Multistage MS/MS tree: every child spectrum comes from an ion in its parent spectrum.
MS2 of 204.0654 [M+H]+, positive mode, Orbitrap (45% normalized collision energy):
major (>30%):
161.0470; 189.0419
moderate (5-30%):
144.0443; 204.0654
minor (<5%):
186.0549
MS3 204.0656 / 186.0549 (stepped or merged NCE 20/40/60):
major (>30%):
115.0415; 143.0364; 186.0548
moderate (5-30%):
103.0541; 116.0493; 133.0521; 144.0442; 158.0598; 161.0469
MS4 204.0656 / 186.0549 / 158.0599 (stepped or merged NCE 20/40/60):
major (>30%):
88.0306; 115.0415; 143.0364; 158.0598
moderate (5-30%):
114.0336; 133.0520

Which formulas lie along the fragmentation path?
C11H10NO3+, minus H2O gives C11H8NO2+, minus CO gives C10H8NO+
Give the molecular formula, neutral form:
C11H9NO3
Tentative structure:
COc1ccc(C(=O)O)c2cnccc12
